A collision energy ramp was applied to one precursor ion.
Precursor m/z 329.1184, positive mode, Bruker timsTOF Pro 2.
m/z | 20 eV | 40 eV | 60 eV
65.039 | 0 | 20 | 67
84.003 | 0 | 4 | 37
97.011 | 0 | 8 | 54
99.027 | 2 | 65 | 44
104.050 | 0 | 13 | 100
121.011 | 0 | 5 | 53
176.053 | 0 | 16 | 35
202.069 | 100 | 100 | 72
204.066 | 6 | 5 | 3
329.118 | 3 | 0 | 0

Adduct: [M+H]+
Fragments: 202.069 C12H12NS+; 176.053 C10H10NS+
Formula: C15H16N6OS
Smiles: Cc1nc(-c2ccccc2)sc1C(C)NC(=O)Cn1cnnn1
Name: N-[1-(4-methyl-2-phenyl-1,3-thiazol-5-yl)ethyl]-2-(1H-1,2,3,4-tetrazol-1-yl)acetamide
